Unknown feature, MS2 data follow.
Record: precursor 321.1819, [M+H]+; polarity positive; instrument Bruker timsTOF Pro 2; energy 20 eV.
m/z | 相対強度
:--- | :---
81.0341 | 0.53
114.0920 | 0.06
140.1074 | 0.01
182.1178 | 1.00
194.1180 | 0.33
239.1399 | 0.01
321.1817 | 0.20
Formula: C17H24N2O4
Groups: urea; furan
Smiles: O=C(NC1CC2CCC1O2)N(Cc1ccco1)CC1CCCO1
